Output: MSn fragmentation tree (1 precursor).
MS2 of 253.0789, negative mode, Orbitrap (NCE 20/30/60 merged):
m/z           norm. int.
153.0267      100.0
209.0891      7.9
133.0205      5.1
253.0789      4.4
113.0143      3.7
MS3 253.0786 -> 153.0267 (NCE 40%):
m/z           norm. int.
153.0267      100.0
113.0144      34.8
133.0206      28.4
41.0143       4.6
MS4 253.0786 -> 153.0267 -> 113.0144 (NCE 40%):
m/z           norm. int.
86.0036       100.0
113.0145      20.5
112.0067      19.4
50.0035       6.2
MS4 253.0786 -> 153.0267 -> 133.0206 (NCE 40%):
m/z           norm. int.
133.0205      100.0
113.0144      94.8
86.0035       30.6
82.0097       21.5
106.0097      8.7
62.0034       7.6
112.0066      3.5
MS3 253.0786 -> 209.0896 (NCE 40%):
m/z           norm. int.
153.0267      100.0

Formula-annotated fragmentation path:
C12H11F2N2O2- -(C5H8O2)-> C7H3F2N2- -(F2H2)-> C7HN2-
C12H11F2N2O2- -(C5H8O2)-> C7H3F2N2- -(FH)-> C7H2FN2-
C12H11F2N2O2- -(CO2)-> C11H11F2N2-
Which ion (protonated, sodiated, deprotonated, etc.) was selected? [M-H]-
Deduce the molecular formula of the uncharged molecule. C12H12F2N2O2
Candidate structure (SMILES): Fc1cc2ncn(C(C(=O)O)C(C)C)c2cc1F
